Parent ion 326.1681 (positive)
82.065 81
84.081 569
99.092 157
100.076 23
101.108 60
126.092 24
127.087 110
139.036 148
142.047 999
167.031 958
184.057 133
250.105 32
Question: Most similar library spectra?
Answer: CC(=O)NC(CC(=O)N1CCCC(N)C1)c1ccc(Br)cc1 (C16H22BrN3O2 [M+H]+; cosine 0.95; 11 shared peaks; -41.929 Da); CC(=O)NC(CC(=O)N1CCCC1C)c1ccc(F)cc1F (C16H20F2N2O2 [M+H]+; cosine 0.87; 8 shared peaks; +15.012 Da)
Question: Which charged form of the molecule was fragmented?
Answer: [M+H]+
Question: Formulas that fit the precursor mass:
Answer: C9H21F2N9S (-0.1 ppm), C19H23N3S (-1.4 ppm), C16H21F2N3O2 (+2.0 ppm), C15H23N3O5 (-9.1 ppm), C14H20F5N3 (+9.5 ppm); 29 CHNOPSFCl formulas within 10 ppm
Question: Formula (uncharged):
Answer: C16H21F2N3O2
Question: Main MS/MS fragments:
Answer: 167.031 C9H5F2O+; 142.047 C7H6F2N+; 139.036 C8H5F2+; 99.092 C5H11N2+; 84.081 C5H10N+
Question: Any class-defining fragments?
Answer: 84.081 = tetrahydropyridinium (piperidine type)
Question: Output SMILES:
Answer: CC(=O)NC(CC(=O)N1CCCC(N)C1)c1ccc(F)cc1F
Question: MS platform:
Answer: Bruker timsTOF Pro 2
Question: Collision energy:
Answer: 40 eV
Question: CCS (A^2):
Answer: 174.5
